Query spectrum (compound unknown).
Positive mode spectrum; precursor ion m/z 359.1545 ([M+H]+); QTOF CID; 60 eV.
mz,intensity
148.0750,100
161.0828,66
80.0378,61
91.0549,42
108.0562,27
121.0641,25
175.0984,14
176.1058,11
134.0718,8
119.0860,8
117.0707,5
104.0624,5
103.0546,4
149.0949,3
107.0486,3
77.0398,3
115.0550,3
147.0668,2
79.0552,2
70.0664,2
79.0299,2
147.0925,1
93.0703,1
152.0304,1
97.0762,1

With [M+H]+ as the ion type, we get M = 359.1545 - 1.0073 = 358.1472.
77 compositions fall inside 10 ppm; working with C18H22N4O2S (+2.4 ppm; RDBE 10).
With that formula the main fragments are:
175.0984 C9H11N4+, loss of C9H12O2S
161.0828 C8H9N4+, loss of C10H14O2S
119.0860 C9H11+, loss of C9H12N4O2S
117.0707 C9H9+, loss of C9H14N4O2S
104.0624 C8H8+, loss of C10H15N4O2S
103.0546 C8H7+, loss of C10H16N4O2S
91.0549 C7H7+, loss of C11H16N4O2S; benzyl/tropylium
Proposed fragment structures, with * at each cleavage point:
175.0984 *Nc1ccc2nnc(C(C)C)n2c1
119.0860 *c1ccc(C(C)C)cc1
117.0707 *c1ccc(C(C)C)cc1
The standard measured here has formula C18H22N4O2S and structure CC(C)c1ccc(S(=O)(=O)Nc2ccc3nnc(C(C)C)n3c2)cc1.
